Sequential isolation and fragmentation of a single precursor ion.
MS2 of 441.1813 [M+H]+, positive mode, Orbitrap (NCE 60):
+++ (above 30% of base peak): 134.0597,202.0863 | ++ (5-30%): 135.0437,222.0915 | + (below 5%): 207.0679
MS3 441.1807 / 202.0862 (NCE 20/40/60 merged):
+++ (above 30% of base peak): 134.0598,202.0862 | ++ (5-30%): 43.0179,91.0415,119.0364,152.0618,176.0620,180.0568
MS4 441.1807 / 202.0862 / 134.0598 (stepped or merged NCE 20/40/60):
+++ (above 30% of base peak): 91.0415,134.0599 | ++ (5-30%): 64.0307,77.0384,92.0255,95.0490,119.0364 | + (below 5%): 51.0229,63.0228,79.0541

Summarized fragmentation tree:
C27H25N2O4+, minus C15H13NO2 gives C12H12NO2+, minus C4H4O gives C8H8NO+
1. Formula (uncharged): C27H24N2O4
2. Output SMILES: c1(-c2ccc(OC)cc2)nc(CN2C(=O)C(O)(c3ccc(C)cc3)c3ccccc32)c(C)o1
